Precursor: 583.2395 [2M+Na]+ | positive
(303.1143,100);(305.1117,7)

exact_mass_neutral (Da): 280.1245. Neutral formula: C14H20N2O2S. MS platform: Bruker timsTOF Pro 2. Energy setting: stepped 20/40/60 eV. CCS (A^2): 246.4.
